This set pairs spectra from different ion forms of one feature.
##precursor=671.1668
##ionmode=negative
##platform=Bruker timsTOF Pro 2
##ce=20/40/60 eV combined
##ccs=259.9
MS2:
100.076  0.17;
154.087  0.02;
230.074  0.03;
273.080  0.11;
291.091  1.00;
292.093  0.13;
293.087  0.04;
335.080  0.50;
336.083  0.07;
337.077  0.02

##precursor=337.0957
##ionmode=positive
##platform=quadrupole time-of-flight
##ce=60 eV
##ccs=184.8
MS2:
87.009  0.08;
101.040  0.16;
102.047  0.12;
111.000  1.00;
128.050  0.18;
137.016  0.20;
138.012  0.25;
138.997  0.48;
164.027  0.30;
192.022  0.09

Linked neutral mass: 336.0870 from 671.1668 as [2M-H]-; 336.0884 from 337.0957 as [M+H]+
Question: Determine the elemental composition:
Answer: C16H17ClN2O4
Question: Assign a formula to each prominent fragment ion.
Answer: from the [2M-H]- precursor, 335.080 C16H16ClN2O4-, 291.091 C15H16ClN2O2-, 273.080 C15H14ClN2O-, 100.076 C5H10NO-
Question: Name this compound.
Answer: 2-({[3-(4-chlorophenyl)-1,2-oxazol-5-yl]methyl}carbamoyl)-3-methylbutanoic acid
Question: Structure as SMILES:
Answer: CC(C)C(C(=O)O)C(=O)NCc1cc(-c2ccc(Cl)cc2)no1
